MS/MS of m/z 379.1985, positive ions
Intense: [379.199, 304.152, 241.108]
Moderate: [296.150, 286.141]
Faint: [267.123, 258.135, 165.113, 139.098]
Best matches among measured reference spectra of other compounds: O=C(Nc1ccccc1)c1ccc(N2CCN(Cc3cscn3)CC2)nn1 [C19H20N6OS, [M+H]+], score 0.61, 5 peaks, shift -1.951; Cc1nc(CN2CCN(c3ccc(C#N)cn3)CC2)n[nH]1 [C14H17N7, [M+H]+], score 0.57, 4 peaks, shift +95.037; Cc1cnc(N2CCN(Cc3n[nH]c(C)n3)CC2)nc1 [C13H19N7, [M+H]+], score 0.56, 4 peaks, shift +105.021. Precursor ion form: [M+H]+. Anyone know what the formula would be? C19H22N8O. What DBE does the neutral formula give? 13. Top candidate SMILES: Cc1nc(CN2CCN(c3ccc(C(=O)Nc4ccccc4)nn3)CC2)n[nH]1. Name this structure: 6-{4-[(5-methyl-1H-1,2,4-triazol-3-yl)methyl]piperazin-1-yl}-N-phenylpyridazine-3-carboxamide. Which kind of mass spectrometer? Orbitrap ID-X. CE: NCE 20.
